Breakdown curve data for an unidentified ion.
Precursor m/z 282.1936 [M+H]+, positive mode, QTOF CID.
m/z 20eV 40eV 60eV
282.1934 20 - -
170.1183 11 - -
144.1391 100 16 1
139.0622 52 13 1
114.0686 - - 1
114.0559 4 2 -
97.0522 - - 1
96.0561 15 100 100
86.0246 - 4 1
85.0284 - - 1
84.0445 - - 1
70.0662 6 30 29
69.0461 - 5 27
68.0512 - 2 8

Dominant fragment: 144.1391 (C8H18NO+) at low energy, 96.0561 (C4H6N3+) at high energy.
- Dominant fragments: 170.1183 C9H16NO2+; 144.1391 C8H18NO+; 139.0622 C5H7N4O+; 96.0561 C4H6N3+; 70.0662 C4H8N+; 69.0461 C3H5N2+
- Which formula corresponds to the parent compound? C13H23N5O2
- What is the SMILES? CC(C)COC1CCN(C(=O)NCc2ncn(C)n2)C1
- Any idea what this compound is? N-[(1-methyl-1H-1,2,4-triazol-3-yl)methyl]-3-(2-methylpropoxy)pyrrolidine-1-carboxamide
